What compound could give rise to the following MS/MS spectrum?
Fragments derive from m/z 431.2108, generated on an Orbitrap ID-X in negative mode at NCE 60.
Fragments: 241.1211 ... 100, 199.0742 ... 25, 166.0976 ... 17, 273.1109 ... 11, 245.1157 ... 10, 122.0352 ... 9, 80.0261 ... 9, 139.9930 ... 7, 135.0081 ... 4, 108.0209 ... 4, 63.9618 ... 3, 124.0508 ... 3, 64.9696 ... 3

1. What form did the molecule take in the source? [M-H]-
2. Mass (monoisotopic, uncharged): 432.2195
3. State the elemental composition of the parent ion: C22H31N4O3S-
4. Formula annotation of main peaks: 199.0742 C11H9N3O-; 166.0976 C8H12N3O-; 122.0352 C5H4N3O-; 63.9618 O2S-
5. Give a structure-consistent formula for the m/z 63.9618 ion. O2S-
6. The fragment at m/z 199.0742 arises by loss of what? C11H22NO2S
7. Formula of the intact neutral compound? C22H32N4O3S
8. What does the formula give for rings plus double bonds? 9
9. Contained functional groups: amide; sulfonamide; benzene ring; pyrazole
10. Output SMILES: CCN(C1CCCCC1)S(=O)(=O)c1ccc(C(=O)Nc2cc(C)nn2C(C)C)cc1
